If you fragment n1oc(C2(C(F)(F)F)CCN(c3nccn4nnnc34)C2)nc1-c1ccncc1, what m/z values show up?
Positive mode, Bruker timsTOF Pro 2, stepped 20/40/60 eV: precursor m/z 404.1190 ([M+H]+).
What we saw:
79.043 3
89.021 3 C4H3F2+
105.046 18
109.027 4 C4H4F3+
120.057 11
121.041 53
137.022 8
148.051 3 C7H6N3O+
182.053 3
189.058 7
209.064 5
229.070 11 C9H8F3N4+
236.064 3 C11H8F2N3O+
242.054 21 C10H7F3N3O+
256.071 22 C11H9F3N3O+
257.067 8
336.101 19
356.108 4
376.113 100
404.120 23 C16H13F3N9O+
CCS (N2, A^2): 188.8
